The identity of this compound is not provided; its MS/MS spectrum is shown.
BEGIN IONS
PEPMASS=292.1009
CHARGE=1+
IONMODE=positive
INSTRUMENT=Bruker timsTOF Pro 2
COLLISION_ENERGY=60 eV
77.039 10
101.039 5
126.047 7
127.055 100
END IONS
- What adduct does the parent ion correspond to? [M+H]+
- Formula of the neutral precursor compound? C15H17NO3S
- What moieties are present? sulfonamide; benzene ring
- Tentative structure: O=S(=O)(NCC1CCCO1)c1ccc2ccccc2c1
- Which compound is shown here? N-[(oxolan-2-yl)methyl]naphthalene-2-sulfonamide
